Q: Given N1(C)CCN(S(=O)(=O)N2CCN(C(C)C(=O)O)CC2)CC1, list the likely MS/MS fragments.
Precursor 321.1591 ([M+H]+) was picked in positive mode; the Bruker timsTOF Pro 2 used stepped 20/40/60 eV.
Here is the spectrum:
321.1595/182 = C12H25N4O4S+, 221.0595/39 = C7H13N2O4S+, 163.0540/999 = C5H11N2O2S+, 113.1078/52 = C6H13N2+, 101.1077/21 = C5H13N2+, 99.0922/283 = C5H11N2+, 97.0765/107 = C5H9N2+, 70.0657/34 = C4H8N+
